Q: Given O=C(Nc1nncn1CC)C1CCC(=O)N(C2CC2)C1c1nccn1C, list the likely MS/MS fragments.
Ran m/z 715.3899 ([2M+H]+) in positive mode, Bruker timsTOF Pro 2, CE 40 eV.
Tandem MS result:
M (5-30%): m/z 220.1462 [C12H18N3O+] 301.1409 [C14H17N6O2+] 189.0653 [C10H9N2O2+]
S (30-100%): m/z 358.1994 [C17H24N7O2+]
